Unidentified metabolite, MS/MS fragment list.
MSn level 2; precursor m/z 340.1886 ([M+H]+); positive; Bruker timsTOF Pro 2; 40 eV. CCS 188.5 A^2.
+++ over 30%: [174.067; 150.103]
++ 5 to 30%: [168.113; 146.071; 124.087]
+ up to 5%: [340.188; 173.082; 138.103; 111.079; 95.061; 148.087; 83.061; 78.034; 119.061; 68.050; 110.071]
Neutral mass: 339.1808. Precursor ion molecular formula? C17H22N7O+. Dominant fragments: 174.067 C9H8N3O+; 173.082 C9H9N4+; 150.103 C8H12N3+; 146.071 C8H8N3+; 124.087 C6H10N3+. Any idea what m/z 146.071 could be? C8H8N3+. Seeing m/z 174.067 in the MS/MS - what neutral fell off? C8H14N4. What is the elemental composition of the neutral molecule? C17H21N7O. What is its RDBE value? 11. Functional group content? amide, pyridine, pyrazole. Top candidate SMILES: CCc1nnc2n1CC(NC(=O)c1cnc3c(c1)c(C)nn3C)CC2.
